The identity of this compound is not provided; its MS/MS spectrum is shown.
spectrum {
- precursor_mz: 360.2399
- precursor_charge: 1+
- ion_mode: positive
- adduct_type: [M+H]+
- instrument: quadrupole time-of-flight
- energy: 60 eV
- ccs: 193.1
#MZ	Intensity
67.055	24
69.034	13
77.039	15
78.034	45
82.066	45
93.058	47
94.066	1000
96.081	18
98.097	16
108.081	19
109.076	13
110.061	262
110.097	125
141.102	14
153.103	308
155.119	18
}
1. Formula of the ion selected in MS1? C19H30N5O2+
2. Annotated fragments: 153.103 C8H13N2O+; 110.097 C7H12N+; 110.061 C6H8NO+; 94.066 C6H8N+; 93.058 C6H7N+; 82.066 C5H8N+; 78.034 C5H4N+
3. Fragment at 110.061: C6H8NO+
4. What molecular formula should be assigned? C19H29N5O2
5. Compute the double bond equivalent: 8
6. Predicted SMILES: Cc1nc(CN2CCC(CNC(=O)NCc3ccn(C)c3)CC2)oc1C
